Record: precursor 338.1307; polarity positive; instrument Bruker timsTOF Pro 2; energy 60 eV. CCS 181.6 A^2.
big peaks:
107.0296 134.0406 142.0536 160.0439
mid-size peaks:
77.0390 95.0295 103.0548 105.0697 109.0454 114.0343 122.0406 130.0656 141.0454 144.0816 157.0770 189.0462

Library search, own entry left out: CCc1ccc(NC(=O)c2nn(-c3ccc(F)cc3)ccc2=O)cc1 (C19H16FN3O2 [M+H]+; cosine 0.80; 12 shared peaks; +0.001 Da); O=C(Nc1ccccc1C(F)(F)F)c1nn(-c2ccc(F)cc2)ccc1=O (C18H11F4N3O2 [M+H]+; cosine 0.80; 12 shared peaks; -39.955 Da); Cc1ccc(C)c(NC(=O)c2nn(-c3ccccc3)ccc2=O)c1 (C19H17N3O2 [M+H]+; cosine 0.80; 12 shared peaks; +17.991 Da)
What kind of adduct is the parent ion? [M+H]+
Monoisotopic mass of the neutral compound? 337.1227
Formula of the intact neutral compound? C19H16FN3O2
What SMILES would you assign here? c1cc(-n2ccc(=O)c(C(=O)Nc3c(C)cccc3C)n2)ccc1F
